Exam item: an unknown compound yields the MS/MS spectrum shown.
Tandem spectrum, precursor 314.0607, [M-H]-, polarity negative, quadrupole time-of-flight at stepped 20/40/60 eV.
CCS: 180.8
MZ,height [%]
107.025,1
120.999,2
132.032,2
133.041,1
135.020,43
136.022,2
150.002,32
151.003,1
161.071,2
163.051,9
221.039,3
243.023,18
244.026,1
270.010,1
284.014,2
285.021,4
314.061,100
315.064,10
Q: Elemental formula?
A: C15H13N3O3S
Q: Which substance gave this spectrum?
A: N-(1-ethyl-6-oxo-1,6-dihydropyridin-3-yl)-2-(furan-2-yl)-1,3-thiazole-4-carboxamide
Q: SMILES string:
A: c1ccc(-c2nc(C(=O)Nc3ccc(=O)n(CC)c3)cs2)o1
